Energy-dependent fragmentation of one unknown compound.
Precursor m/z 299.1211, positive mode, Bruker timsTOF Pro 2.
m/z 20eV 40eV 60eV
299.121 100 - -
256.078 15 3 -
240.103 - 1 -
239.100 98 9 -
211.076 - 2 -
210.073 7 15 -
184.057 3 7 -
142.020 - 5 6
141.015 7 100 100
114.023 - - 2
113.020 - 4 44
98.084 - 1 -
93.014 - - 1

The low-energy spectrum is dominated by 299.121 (C14H17F2N2O3+), the high-energy spectrum by 141.015 (C7H3F2O+).
Question: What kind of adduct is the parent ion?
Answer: [M+H]+
Question: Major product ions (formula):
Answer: 256.078 C12H12F2NO3+; 239.100 C12H13F2N2O+; 210.073 C11H10F2NO+; 141.015 C7H3F2O+; 113.020 C6H3F2+
Question: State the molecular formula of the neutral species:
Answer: C14H16F2N2O3
Question: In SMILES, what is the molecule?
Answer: O=C(O)CCN1CCN(C(=O)c2c(F)cccc2F)CC1
